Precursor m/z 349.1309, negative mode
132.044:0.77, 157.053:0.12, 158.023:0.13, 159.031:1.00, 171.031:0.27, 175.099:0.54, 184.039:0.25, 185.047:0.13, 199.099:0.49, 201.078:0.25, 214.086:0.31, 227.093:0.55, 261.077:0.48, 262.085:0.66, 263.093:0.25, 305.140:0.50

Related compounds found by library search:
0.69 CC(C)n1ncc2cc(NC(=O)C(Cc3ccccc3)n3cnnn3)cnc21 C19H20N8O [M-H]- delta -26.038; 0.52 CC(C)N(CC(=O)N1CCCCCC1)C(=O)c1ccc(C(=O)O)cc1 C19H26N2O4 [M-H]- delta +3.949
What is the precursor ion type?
[M-H]-
Formula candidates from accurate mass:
C12H23F4N2O3P (-0.2 ppm), C19H18N4O3 (+0.8 ppm), C11H19F5N4O3 (+1.3 ppm), C18H22O7 (+4.6 ppm), C9H25ClFN6O3P (-4.7 ppm); 76 CHNOPSFCl formulas within 10 ppm
Formula:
C19H18N4O3
Key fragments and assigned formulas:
227.093 C12H11N4O-, 159.031 C7H3N4O-, 132.044 C8H6NO-
Q: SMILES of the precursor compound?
CC(C)n1ncc2cc(NC(=O)C3Cc4ccccc4C(=O)O3)cnc21
Compound:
1-oxo-N-[1-(propan-2-yl)-1H-pyrazolo[3,4-b]pyridin-5-yl]-3,4-dihydro-1H-2-benzopyran-3-carboxamide
Which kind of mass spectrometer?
Bruker timsTOF Pro 2
Collision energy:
40 eV
CCS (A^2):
212.6
